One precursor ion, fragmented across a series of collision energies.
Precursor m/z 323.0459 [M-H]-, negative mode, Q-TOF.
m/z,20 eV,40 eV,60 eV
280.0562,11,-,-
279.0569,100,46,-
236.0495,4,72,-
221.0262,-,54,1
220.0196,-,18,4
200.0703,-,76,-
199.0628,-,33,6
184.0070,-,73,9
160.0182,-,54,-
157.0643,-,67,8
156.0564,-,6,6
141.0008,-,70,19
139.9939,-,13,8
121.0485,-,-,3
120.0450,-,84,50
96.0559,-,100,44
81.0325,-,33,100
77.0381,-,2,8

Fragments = 279.0569 C11H11N4O3S-, 236.0495 C10H10N3O2S-, 220.0196 C9H6N3O2S-, 184.0070 C7H6NO3S-, 160.0182 C4H6N3O2S-, 141.0008 C6H5O2S-, 139.9939 C4H2N3OS-, 120.0450 C7H6NO-
Formula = C12H12N4O5S
Smiles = Cn1nc(NS(=O)(=O)c2cccc(C(N)=O)c2)cc1C(=O)O
Name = 3-(3-carbamoylbenzenesulfonamido)-1-methyl-1H-pyrazole-5-carboxylic acid
